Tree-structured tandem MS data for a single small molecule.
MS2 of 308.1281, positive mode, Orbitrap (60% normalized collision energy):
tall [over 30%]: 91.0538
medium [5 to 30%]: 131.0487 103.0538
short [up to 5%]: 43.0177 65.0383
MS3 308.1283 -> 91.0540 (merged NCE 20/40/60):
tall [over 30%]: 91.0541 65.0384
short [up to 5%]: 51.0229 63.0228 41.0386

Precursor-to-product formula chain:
C19H18NO3+ -(C12H11NO3)-> C7H7+
ADDUCT: [M+H]+
FORMULA: C19H17NO3
SMILES: c1ccccc1CN1C(=O)C(O)=C(C(C)=O)C1c1ccccc1
